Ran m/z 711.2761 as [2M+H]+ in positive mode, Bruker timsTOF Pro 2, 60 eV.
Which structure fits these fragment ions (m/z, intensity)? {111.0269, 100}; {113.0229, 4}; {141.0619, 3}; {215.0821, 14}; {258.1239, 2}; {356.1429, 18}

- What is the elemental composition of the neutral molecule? C19H21N3O2S
- DBE: 11
- SMILES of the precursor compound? CCCn1nc(C(=O)N(C)Cc2sccc2C)c2ccccc2c1=O
